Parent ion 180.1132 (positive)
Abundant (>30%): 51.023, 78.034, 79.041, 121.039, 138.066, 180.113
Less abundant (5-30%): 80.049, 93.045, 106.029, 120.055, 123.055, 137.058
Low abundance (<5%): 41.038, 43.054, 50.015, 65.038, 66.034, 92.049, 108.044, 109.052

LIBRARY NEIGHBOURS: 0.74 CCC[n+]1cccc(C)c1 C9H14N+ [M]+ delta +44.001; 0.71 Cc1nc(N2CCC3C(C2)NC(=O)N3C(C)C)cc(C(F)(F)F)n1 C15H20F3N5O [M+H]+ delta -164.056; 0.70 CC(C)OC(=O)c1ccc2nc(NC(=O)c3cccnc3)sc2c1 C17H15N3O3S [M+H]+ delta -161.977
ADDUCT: [M+H]+
FORMULA: C9H13N3O
CLASS: Pyridinecarboxylic acids and derivatives
SMILES: CC(C)NNC(=O)c1ccncc1
NAME: iproniazid
INSTRUMENT: Orbitrap ID-X, MSn scans merged into one pseudo-MS2
COLLISION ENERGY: stepped or merged NCE 15/20/30/40/60
